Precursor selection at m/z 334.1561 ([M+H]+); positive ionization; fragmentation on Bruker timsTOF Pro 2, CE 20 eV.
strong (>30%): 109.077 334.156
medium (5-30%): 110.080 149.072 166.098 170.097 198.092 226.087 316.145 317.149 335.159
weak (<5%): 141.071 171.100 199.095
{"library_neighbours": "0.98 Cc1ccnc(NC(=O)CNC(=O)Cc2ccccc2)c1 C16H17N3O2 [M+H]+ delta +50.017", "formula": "C20H19N3O2", "smiles": "Cc1ccnc(NC(=O)CNC(=O)Cc2cccc3ccccc23)c1"}
